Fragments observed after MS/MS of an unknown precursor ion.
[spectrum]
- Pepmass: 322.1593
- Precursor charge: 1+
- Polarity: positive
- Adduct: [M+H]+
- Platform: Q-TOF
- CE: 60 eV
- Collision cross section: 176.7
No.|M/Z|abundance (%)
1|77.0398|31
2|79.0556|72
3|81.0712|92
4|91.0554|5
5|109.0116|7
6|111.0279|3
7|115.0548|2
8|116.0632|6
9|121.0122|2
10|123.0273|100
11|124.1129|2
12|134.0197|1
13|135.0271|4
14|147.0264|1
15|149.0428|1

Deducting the [M+H]+ adduct from the precursor gives 322.1593 - 1.0073 = 321.1520 Da.
Of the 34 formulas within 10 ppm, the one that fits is C16H23N3O2S (+2.9 ppm, RDBE 7).
Explaining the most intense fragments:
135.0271 C8H7S+, loss of C8H17N3O2
123.0273 C7H7S+, loss of C9H17N3O2
109.0116 C6H5S+, loss of C10H19N3O2
81.0712 C6H9+, loss of C10H15N3O2S
79.0556 C6H7+, loss of C10H17N3O2S
77.0398 C6H5+, loss of C10H19N3O2S; phenyl
These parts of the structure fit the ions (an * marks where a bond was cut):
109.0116 *Sc1ccccc1
81.0712 *CC1(*)CCCC1
79.0556 *c1ccccc1
77.0398 *c1ccccc1
All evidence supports C16H23N3O2S with the connectivity CC(NCC1(Sc2ccccc2)CCCC1)C(=O)NC(N)=O.
